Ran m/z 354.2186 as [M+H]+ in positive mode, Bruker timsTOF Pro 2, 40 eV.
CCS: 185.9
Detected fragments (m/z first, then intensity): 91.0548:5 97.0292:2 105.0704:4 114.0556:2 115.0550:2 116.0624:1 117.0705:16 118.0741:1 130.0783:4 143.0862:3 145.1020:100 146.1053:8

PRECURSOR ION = C21H28N3O2+
FORMULA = C21H27N3O2
RDBE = 10
SMILES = CC1(C)CC(NCC2CCOC2c2nc(C3CC3)no2)c2ccccc21
